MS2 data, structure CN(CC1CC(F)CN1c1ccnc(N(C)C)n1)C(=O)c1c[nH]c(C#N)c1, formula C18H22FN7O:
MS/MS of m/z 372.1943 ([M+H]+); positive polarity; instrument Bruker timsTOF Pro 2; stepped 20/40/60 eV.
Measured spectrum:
strong (>30%): 372.196
medium (5-30%): 119.025 122.072 203.130 223.136 254.178
weak (<5%): 96.082 189.115
